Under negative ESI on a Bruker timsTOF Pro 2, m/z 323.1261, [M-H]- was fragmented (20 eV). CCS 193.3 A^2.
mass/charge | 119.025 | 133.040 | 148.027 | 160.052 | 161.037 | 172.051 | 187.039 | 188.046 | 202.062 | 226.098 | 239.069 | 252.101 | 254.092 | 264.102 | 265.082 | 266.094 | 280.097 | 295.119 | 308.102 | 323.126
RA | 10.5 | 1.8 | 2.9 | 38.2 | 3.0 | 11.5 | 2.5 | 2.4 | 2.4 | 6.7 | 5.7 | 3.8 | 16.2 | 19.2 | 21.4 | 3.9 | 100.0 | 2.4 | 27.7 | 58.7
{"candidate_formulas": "C16H16N6O2 (-0.3 ppm), C14H26FO3PS (+2.9 ppm), C12H24N2O6S (-6.6 ppm), C14H15F3N6 (+7.2 ppm), C15H23ClF2O3 (+9.2 ppm); 50 CHNOPSFCl formulas within 10 ppm", "formula": "C16H16N6O2", "groups": "amide; methoxy; benzene ring; pyridine", "name": "N-[4-methoxy-3-(5-methyl-1H-1,2,3,4-tetrazol-1-yl)phenyl]-6-methylpyridine-3-carboxamide", "smiles": "COc1ccc(NC(=O)c2ccc(C)nc2)cc1-n1nnnc1C"}
